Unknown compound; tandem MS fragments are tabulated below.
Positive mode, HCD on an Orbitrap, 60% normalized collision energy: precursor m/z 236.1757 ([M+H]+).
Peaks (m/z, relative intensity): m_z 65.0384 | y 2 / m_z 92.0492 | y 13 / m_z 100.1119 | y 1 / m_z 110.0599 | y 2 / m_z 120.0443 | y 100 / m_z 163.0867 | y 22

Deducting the [M+H]+ adduct from the precursor gives 236.1757 - 1.0073 = 235.1684 Da.
The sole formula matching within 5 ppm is C13H21N3O, at -0.2 ppm with RDBE 5.
Reading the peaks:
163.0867 C9H11N2O+, loss of diethylamine (C4H11N)
120.0443 C7H6NO+, loss of C6H16N2
92.0492 C6H6N+, loss of C7H16N2O
Substructures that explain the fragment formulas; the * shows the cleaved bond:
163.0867 *CCNC(=O)c1ccc(N)cc1
120.0443 *C(=O)c1ccc(N)cc1
92.0492 *c1ccc(N)cc1
The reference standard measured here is Procainamide, C13H21N3O, CCN(CC)CCNC(=O)c1ccc(N)cc1.
